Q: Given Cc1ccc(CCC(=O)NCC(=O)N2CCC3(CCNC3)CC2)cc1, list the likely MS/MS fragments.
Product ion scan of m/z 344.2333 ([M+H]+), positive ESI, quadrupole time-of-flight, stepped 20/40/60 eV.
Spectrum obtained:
over 30%: 141.1393
5 to 30%: 105.0702 / 119.0859 / 124.1126 / 147.0809 / 198.1607 / 344.2337
up to 5%: 95.0857 / 204.1025
